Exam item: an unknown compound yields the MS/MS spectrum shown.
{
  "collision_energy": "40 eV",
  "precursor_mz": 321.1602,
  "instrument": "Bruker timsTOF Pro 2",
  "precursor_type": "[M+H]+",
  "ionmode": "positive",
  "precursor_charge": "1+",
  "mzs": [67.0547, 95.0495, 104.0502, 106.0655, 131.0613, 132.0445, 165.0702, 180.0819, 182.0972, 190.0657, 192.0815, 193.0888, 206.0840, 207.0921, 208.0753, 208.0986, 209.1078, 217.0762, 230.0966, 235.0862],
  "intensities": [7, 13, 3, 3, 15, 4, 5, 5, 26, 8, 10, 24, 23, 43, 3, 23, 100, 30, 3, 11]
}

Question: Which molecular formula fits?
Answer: C20H20N2O2
Question: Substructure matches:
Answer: amide; alcohol; benzene ring; indole
Question: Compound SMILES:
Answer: O=C(Nc1c(-c2ccccc2)[nH]c2ccccc12)C(O)C1CCC1
